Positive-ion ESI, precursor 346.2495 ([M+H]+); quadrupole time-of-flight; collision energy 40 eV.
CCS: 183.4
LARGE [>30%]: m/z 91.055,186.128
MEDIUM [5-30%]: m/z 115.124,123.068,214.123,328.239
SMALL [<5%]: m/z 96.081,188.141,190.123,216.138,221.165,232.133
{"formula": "C20H31N3O2", "groups": "amide, alcohol, tertiary amine, benzene ring, piperidine", "smiles": "CN1CCCN(C(=O)CC2(O)CCCN(Cc3ccccc3)C2)CC1", "name": "2-(1-benzyl-3-hydroxypiperidin-3-yl)-1-(4-methyl-1,4-diazepan-1-yl)ethan-1-one"}
